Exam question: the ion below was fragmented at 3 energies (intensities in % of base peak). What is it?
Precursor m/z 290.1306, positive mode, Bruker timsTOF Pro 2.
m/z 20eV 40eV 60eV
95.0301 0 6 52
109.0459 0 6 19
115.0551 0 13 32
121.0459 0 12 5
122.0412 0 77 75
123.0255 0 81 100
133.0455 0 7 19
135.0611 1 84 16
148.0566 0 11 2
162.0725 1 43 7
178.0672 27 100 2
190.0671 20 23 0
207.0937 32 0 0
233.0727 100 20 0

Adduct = [M+H]+
Formula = C15H16FN3O2
Smiles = O=C(NCCc1coc(-c2ccc(F)cc2)n1)NC1CC1
